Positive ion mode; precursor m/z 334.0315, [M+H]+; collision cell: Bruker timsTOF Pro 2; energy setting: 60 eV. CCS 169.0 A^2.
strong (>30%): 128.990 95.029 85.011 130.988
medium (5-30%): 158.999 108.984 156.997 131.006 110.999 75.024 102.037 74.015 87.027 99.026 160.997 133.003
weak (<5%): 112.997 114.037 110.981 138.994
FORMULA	C13H13ClFNO4S
SMILES	O=C(COc1ccc(F)cc1Cl)NC1(C(=O)O)CCSC1
